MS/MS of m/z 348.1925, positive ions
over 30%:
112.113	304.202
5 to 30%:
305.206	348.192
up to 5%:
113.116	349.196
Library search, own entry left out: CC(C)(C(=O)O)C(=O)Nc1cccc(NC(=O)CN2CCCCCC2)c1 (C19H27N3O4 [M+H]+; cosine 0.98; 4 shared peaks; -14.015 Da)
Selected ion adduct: [M+H]+
Q: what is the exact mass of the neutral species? 347.1845
MolecularFormula: C18H25N3O4
Neutral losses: CO2 (carbon dioxide) to 304.202
Top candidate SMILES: CC(C(=O)O)C(=O)Nc1cccc(NC(=O)CN2CCCCCC2)c1
Instrument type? Bruker timsTOF Pro 2
Collision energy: 20 eV
Collision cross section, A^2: 187.0
